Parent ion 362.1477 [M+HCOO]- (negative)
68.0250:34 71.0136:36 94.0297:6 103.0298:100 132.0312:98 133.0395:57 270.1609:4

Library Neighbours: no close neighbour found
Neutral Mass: 317.1488
Formula: C15H19N5O3
Smiles: CCOc1ncccc1C(=O)N1CCC(O)(Cn2ccnn2)C1
Instrument: Bruker timsTOF Pro 2
Collision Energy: 60 eV
Ccs: 182.1
